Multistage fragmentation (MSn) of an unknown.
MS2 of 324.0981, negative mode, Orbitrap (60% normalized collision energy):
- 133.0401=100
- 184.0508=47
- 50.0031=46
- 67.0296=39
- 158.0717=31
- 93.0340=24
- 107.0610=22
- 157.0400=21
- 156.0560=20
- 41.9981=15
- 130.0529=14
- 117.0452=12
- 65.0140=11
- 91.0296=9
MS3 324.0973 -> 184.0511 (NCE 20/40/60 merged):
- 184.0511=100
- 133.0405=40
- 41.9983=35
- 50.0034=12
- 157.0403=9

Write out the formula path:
C17H14N3O4- -(C7H8O3)-> C10H6N3O-
ADDUCT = [M-H]-
FORMULA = C17H15N3O4
SMILES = c1cn(-c2cccc(NC(=O)Cc3ccc(C)o3)c2)nc1C(=O)O
